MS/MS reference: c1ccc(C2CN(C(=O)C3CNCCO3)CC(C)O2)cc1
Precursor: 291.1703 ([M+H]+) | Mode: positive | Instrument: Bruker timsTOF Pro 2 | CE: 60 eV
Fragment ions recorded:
   Ion m/z         RA Annotation
--------------------------------
    77.038         16      C6H5+
    79.054          9      C6H7+
    86.060        100    C4H8NO+
    91.054         50      C7H7+
   103.054         26      C8H7+
   105.070         42      C8H9+
   117.058         10     C8H7N+
   117.070          8      C9H9+
   118.064         17     C8H8N+
   119.075          9     C8H9N+
   128.062         23     C10H8+
   130.065         31     C9H8N+
Collision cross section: 175.6
